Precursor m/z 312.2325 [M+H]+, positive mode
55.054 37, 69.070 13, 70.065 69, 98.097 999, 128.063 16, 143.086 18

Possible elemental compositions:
C21H29NO (+1.0 ppm), C11H27F2N7O (+2.3 ppm), C18H30FNO2 (-2.7 ppm), C11H30FN7S (-4.9 ppm); 5 CHNOPSFCl formulas within 5 ppm
MolecularFormula:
C21H29NO
Fragment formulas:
98.097 C6H12N+, 70.065 C4H8N+, 55.054 C4H7+
Compound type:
Amines
Identify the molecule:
biperiden
Propose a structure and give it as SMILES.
OC(CCN1CCCCC1)(c1ccccc1)C1CC2C=CC1C2
Instrument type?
Orbitrap ID-X
Collision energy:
60% (normalized)
